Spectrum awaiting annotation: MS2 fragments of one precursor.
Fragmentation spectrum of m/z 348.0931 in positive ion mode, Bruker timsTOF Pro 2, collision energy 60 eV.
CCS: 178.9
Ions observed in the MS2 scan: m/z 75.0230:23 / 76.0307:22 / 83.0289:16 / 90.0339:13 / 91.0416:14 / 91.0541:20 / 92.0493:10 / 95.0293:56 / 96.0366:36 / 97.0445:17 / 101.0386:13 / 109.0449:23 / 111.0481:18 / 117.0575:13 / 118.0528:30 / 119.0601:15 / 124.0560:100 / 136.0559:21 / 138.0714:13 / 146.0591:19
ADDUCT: [M+H]+
FORMULA: C15H14FN5O2S
SMILES: CCN(c1cccc(F)c1)S(=O)(=O)c1cccc(-n2cnnn2)c1
